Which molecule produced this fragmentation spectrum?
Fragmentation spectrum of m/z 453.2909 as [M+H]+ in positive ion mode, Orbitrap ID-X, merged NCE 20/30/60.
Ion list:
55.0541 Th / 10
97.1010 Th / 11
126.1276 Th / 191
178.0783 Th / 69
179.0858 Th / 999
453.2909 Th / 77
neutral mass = 452.2828
precursor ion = C31H37N2O+
fragments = 179.0858 C14H11+; 178.0783 C14H10+; 126.1276 C8H16N+
formula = C31H36N2O
rdbe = 15
class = Fluorenes
groups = urea, benzene ring
smiles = Cc1cc(C)c(NC(=O)N(Cc2ccc3c(c2)Cc2ccccc2-3)C2CCCCCC2)c(C)c1
